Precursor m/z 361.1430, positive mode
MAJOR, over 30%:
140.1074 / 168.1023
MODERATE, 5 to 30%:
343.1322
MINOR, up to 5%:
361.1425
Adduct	[M+H]+
Formula	C18H21ClN4O2
Fragments	343.1322 C18H20ClN4O+, 168.1023 C9H14NO2+, 140.1074 C8H14NO+
Groups	amide, lactam, benzene ring, pyrazole, aryl chloride
Smiles	c1ccc(Cl)c(-n2ccc(NC(=O)C(C(C)C)N3CCCC3=O)n2)c1
Instrument	Bruker timsTOF Pro 2
Collision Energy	20 eV
Ccs	186.4
